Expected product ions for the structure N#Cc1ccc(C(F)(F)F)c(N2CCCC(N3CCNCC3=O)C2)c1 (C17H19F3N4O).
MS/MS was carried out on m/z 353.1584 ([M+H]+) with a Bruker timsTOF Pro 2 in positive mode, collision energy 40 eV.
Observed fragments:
139.124:5 C8H15N2+, 179.043:12, 185.052:5, 191.044:2, 193.077:4, 197.032:11 C9H4F3N2+, 199.048:5 C9H6F3N2+, 205.057:4 C11H7F2N2+, 211.049:2 C10H6F3N2+, 213.083:8, 225.064:10 C11H8F3N2+, 233.089:26 C13H11F2N2+, 253.095:100 C13H12F3N2+, 353.159:4 C17H20F3N4O+
